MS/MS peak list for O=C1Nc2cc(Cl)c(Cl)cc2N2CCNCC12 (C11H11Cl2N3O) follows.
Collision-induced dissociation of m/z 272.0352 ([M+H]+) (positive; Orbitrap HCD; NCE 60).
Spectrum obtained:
[42.0337, 30] (C2H4N+);[43.0416, 25] (C2H5N+);[44.0494, 88] (C2H6N+);[56.0493, 578] (C3H6N+);
[58.0649, 1000] (C3H8N+);[127.0182, 37];[161.9872, 54] (C6H6Cl2N+);[166.0293, 73];
[179.0372, 58] (C9H8ClN2+);[180.0450, 78] (C9H9ClN2+);[186.9825, 147] (C7H5Cl2N2+);[188.9982, 180] (C7H7Cl2N2+);
[198.9825, 210] (C8H5Cl2N2+);[199.9905, 383];[200.9982, 226] (C8H7Cl2N2+);[207.0323, 32] (C10H8ClN2O+);
[208.0401, 91];[214.9776, 34] (C8H5Cl2N2O+);[215.0142, 54] (C9H9Cl2N2+);[228.9934, 43] (C9H7Cl2N2O+)
